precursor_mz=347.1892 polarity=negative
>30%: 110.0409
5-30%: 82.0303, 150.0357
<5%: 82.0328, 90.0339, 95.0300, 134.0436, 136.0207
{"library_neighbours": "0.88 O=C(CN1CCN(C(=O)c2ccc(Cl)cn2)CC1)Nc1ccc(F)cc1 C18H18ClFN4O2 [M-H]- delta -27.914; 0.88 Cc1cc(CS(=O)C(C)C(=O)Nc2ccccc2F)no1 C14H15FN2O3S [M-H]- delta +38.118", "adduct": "[M-H]-", "neutral_mass": "348.1962", "formula": "C18H25FN4O2", "fragments": "150.0357 C8H5FNO-, 110.0409 C6H5FN-, 82.0303 C4H4NO-", "smiles": "O=C(CN1CCN(C(=O)N2CCCCC2)CC1)Nc1ccc(F)cc1", "instrument": "Bruker timsTOF Pro 2", "collision_energy": "60 eV", "ccs": "192.5"}
